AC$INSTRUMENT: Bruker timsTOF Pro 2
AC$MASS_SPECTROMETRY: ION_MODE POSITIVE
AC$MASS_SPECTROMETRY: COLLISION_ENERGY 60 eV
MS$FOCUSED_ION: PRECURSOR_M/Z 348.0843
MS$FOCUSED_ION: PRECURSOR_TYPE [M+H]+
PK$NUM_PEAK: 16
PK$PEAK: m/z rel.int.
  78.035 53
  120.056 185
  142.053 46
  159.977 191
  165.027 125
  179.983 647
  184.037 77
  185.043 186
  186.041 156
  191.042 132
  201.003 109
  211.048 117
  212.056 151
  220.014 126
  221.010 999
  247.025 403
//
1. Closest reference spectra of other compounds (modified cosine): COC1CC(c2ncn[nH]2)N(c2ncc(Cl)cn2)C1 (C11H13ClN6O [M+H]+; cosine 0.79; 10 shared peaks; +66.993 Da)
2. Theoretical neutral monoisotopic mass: 347.0761
3. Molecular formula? C13H13ClF3N5O
4. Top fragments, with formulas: 247.025 C10H7ClF3N2+; 221.010 C8H5ClF3N2+; 220.014 C9H6ClF3N+; 211.048 C10H6F3N2+; 179.983 C6H2ClF3N+
5. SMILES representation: COC1CC(c2ncn[nH]2)N(c2ncc(C(F)(F)F)cc2Cl)C1
